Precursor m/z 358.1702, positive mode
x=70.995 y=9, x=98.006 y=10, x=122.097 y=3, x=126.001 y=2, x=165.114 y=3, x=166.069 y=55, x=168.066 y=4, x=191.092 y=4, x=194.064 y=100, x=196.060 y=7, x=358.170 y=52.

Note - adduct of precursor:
[M+H]+
What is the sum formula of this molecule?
C18H23N5OS
Note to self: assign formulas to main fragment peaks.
194.064 C10H12NOS+, 191.092 C9H11N4O+, 166.069 C9H12NS+, 98.006 C4H4NS+
Interpret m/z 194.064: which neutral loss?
C8H12N4
Which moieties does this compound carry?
amide; piperazine; thiazole
In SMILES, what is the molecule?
Cc1nc(C2CCCC2)sc1C(=O)N1CCN(c2cccnn2)CC1
Record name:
3-[4-(2-cyclopentyl-4-methyl-1,3-thiazole-5-carbonyl)piperazin-1-yl]pyridazine
Which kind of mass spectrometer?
Bruker timsTOF Pro 2
Energy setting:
stepped 20/40/60 eV
Collision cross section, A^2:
190.9
